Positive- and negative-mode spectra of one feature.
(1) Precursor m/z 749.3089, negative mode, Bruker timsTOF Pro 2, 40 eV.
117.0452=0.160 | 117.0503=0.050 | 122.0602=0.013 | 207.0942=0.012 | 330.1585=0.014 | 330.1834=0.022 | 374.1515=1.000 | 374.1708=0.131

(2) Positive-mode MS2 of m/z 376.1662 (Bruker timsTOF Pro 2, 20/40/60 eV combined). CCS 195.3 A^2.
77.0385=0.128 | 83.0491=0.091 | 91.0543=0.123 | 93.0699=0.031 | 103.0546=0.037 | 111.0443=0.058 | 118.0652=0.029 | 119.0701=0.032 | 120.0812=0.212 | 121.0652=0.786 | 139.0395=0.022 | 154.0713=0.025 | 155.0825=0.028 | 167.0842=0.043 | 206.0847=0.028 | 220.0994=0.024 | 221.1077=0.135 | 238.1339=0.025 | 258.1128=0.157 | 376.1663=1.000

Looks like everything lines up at 375.1581 from 749.3089 as [2M-H]-, 375.1589 from 376.1662 as [M+H]+ neutral.
1. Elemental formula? C22H21N3O3
2. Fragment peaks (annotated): from the [2M-H]- precursor, 374.1515 C22H20N3O3-, 117.0452 C7H5N2-
3. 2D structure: C(=O)(NCc1cccc(Cn2cnc3ccccc32)c1)C12CC(C(=O)O)(C1)C2
